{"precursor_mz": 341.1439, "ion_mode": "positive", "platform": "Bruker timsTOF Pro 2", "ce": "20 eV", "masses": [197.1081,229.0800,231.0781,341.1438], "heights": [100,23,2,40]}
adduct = [M+H]+
candidate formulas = C13H24O10 (-1.0 ppm), C18H20N4OS (+2.5 ppm), C23H17FN2 (-2.8 ppm); 61 CHNOPSFCl formulas within 10 ppm
formula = C18H20N4OS
smiles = Cc1nnc(C(C)SCc2nn(-c3ccccc3)c3c2CCC3)o1
name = 2-methyl-5-{1-[({1-phenyl-1H,4H,5H,6H-cyclopenta[c]pyrazol-3-yl}methyl)sulfanyl]ethyl}-1,3,4-oxadiazole
